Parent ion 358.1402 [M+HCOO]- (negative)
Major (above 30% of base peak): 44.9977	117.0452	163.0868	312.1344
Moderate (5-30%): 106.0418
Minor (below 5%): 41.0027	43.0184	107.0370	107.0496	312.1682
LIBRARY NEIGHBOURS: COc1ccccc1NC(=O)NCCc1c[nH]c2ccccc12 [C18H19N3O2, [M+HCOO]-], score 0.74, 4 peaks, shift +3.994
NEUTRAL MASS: 313.1426
FORMULA: C17H19N3O3
NEUTRAL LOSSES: CH2O2 (formic acid from the adduct) to 312.1344
RDBE: 10
SMILES: CCOc1ccccc1C=NNC(=O)Nc1ccc(OC)cc1
INSTRUMENT: Orbitrap ID-X
COLLISION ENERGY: merged NCE 15/20/60
